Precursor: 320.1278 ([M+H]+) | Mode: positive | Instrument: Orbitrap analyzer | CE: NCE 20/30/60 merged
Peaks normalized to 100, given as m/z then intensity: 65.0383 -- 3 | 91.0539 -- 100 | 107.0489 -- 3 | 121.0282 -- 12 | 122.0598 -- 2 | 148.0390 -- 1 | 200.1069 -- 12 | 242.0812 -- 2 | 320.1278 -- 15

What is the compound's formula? C20H17NO3
Tentative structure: c1cc(O)ccc1NC(=O)c1ccccc1OCc1ccccc1
